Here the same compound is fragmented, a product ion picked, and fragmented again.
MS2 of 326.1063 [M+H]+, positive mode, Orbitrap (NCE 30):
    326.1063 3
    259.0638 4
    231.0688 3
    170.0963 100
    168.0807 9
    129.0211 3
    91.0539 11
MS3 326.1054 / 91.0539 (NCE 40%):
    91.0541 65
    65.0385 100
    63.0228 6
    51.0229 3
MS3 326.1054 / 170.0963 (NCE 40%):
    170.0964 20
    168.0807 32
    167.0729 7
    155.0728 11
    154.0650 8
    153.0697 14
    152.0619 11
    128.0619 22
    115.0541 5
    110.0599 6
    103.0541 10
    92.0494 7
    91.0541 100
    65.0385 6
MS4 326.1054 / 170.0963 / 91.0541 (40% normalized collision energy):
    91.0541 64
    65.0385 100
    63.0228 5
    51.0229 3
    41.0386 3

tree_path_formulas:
C18H17ClN3O+, minus C11H10ClN3O gives C7H7+
C18H17ClN3O+, minus C6H5ClN2O gives C12H12N+, minus C5H5N gives C7H7+
1. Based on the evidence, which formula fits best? C18H16ClN3O
2. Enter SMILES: c1cccc(CC(C(=O)Nc2ccc(Cl)cn2)n2cccc2)c1
